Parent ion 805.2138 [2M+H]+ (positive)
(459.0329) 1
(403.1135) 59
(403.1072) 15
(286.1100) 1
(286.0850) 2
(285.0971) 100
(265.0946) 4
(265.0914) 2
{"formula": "C18H13F3N6O2", "groups": "amide, nitrile, pyridine, pyrrolidine, trifluoromethyl", "smiles": "N#Cc1ccc(C(=O)N2CCC(c3nc(-c4ccccn4)no3)(C(F)(F)F)C2)[nH]1", "instrument": "Bruker timsTOF Pro 2", "collision_energy": "40 eV", "ccs": "253.4"}
